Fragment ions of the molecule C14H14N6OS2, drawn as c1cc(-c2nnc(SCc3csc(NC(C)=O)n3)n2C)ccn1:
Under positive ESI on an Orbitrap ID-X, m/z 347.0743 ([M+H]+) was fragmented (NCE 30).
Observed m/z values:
96.0441 3
113.0165 31 C4H5N2S+
126.0369 8
155.0272 100 C6H7N2OS+
193.0545 3 C8H9N4S+
